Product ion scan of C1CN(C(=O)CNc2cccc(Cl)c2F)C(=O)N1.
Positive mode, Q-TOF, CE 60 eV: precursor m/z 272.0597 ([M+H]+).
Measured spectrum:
strong (>30%): 75.0234 [C6H3+] 87.0559 [C3H7N2O+] 95.0293 [C6H4F+] 102.0339 [C7H4N+] 110.9999 [C6H4Cl+] 122.0404 [C7H5FN+] 127.0504 [C5H7N2O2+] 129.9983 [C6H4ClF+] 158.0172 [C7H6ClFN+]
medium (5-30%): 74.0157 99.0556 [C4H7N2O+] 123.0477 [C7H6FN+]
Collision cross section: 157.8
